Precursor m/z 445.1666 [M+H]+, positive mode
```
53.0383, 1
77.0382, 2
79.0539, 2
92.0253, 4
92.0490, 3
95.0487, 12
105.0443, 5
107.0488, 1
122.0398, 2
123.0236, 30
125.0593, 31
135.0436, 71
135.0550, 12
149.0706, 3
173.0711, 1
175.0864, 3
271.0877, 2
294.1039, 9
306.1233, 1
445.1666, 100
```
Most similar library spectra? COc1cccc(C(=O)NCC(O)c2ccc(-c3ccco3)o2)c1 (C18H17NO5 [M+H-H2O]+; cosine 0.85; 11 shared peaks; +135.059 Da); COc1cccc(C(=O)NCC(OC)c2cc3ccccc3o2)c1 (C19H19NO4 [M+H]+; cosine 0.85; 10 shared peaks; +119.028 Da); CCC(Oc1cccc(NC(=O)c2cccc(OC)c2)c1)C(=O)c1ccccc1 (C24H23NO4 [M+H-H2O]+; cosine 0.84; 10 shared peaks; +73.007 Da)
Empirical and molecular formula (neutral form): C25H21FN4O3
Precursor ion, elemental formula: C25H22FN4O3+
Major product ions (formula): 294.1039 C17H13FN3O+; 135.0436 C8H7O2+; 95.0487 C6H7O+
Give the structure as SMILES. COc1cccc(C(=O)NN=C(c2ccccc2F)c2c(C)[nH]n(-c3ccccc3)c2=O)c1
State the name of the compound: N'-[(2-fluorophenyl)(5-hydroxy-3-methyl-1-phenyl-1H-pyrazol-4-yl)methylene]-3-methoxybenzohydrazide
Instrument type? Orbitrap ID-X
CE: NCE 15/20/45/60 merged
